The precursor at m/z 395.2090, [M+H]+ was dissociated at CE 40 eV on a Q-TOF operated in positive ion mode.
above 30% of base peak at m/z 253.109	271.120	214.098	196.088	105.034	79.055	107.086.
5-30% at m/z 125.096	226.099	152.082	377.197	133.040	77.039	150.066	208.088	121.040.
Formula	C22H26N4O3
Smiles	O=C(CCC1CCCC1)NCC(=O)Nc1ccc(NC(=O)c2ccccc2)nc1
